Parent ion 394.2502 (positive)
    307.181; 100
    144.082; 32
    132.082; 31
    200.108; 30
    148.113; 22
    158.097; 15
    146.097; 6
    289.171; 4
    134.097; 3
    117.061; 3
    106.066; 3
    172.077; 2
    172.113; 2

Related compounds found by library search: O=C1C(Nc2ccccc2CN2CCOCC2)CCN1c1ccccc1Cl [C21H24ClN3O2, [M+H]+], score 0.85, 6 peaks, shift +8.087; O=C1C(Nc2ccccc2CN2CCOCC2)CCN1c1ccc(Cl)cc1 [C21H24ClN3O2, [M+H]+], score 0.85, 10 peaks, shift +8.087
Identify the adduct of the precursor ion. [M+H]+
Monoisotopic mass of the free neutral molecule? 393.2416
Formulas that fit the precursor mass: C24H31N3O2 (+3.3 ppm), C16H35N5O4S (+5.0 ppm), C18H36FN3O3S (-8.2 ppm), C18H33F6NO (-9.4 ppm), C22H30F3N3 (+9.5 ppm); 38 CHNOPSFCl formulas within 10 ppm
Elemental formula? C24H31N3O2
Main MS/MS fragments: 307.181 C20H23N2O+, 200.108 C13H14NO+, 148.113 C10H14N+, 144.082 C10H10N+, 132.082 C9H10N+
Putative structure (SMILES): Cc1cc(C)c(N2CCC(Nc3ccccc3CN3CCOCC3)C2=O)c(C)c1
MS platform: Bruker timsTOF Pro 2
Energy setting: 40 eV
CCS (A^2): 195.3
